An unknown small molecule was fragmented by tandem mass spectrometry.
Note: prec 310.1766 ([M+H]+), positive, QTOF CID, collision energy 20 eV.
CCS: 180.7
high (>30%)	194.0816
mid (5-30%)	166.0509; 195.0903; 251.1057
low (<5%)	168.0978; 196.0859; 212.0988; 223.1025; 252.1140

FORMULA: C15H23N3O4
SMILES: CCCNC(=O)CNC(=O)c1[nH]c(C)c(C(=O)OCC)c1C
NAME: ethyl 2,4-dimethyl-5-{[(propylcarbamoyl)methyl]carbamoyl}-1H-pyrrole-3-carboxylate
